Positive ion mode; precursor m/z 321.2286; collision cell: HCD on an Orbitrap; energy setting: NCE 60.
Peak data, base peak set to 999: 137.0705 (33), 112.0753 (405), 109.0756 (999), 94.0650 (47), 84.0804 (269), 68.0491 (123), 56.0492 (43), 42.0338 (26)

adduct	[M+H]+
fragments	112.0753 C6H10NO+; 109.0756 C6H9N2+; 94.0650 C6H8N+; 84.0804 C5H10N+; 68.0491 C4H6N+
formula	C17H28N4O2
rdbe	6
groups	amide, piperidine, pyrazole
smiles	Cc1n[nH]c(C)c1CC(=O)N1CCC(C(=O)NCC(C)C)CC1
